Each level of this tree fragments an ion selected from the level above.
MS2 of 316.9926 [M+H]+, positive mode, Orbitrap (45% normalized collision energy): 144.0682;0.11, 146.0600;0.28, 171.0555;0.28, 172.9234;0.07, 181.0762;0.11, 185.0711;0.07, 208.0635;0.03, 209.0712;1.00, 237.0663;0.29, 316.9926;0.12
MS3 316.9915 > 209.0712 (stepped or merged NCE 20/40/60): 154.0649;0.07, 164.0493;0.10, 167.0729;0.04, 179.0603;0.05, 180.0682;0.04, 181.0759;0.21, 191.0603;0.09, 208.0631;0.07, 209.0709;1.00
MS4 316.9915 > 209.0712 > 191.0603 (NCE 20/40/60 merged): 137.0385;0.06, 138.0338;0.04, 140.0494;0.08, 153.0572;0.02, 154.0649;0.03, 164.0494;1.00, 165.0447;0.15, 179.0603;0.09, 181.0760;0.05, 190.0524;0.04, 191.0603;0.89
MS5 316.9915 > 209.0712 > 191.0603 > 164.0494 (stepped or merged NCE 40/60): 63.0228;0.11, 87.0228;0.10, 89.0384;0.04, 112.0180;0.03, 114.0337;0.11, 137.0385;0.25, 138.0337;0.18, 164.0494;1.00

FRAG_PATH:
C14H10BrN2O2+ -(CHBrO)-> C13H9N2O+ -(H2O)-> C13H7N2+ -(CHN)-> C12H6N+
Formula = C14H9BrN2O2
Name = 5-bromo-N-(5-quinolinyl)-2-furamide
Smiles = O=C(Nc1cccc2ncccc12)c1ccc(Br)o1
